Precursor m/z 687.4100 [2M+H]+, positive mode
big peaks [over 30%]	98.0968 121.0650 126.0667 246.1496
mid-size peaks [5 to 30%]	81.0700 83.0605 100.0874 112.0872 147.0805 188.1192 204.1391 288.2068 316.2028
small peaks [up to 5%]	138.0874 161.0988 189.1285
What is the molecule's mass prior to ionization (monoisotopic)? 343.2008. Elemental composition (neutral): C18H25N5O2. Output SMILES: CCc1nnnn1CC(=O)N1CCCCCC1c1ccc(OC)cc1. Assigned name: 2-(5-ethyl-1H-1,2,3,4-tetrazol-1-yl)-1-[2-(4-methoxyphenyl)azepan-1-yl]ethan-1-one. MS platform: Bruker timsTOF Pro 2. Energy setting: 60 eV. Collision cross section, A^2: 263.8.
